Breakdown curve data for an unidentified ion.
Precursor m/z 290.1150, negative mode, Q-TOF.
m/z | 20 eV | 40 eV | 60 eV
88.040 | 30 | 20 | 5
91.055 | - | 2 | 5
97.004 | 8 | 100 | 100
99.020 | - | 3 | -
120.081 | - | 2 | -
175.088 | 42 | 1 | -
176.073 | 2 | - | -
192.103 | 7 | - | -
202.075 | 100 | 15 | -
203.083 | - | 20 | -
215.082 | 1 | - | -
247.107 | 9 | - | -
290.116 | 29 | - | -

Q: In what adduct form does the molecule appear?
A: [M-H]-
Q: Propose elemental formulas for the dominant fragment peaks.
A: 97.004 C3HN2O2-
Q: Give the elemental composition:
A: C14H17N3O4
Q: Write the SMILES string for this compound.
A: COCc1nn(CC(=O)NCc2ccccc2C)c(=O)o1
